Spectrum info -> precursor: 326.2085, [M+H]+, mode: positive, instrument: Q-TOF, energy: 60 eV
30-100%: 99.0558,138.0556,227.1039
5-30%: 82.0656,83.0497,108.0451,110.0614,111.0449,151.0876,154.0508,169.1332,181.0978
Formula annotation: C16H27N3O4. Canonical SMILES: CC1(C)CCN(CCNC(=O)N2CC3COCC3(C(=O)O)C2)C1.
